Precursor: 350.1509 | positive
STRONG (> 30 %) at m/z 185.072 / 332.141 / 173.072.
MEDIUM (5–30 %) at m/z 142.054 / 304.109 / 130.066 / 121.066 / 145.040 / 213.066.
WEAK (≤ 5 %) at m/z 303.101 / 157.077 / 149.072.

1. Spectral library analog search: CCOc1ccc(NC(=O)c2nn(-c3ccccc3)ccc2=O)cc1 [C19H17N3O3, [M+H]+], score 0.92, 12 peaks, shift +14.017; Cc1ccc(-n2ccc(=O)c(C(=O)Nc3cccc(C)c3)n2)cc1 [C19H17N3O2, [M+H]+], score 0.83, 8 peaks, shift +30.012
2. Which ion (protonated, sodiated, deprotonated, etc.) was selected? [M+H]+
3. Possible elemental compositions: C13H24F4NO3P (+1.8 ppm), C20H19N3O3 (+2.8 ppm), C14H21F2N3O5 (-3.7 ppm), C16H23F3NO2P (+5.1 ppm), C15H17F2N7O (-7.6 ppm); 64 CHNOPSFCl formulas within 10 ppm
4. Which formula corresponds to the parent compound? C20H19N3O3
5. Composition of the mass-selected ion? C20H20N3O3+
6. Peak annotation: 332.141 C20H18N3O2+; 185.072 C11H9N2O+; 173.072 C10H9N2O+
7. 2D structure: CCOc1ccc(NC(=O)c2nn(-c3ccc(C)cc3)ccc2=O)cc1
8. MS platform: Bruker timsTOF Pro 2
9. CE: 40 eV
10. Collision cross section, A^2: 191.3
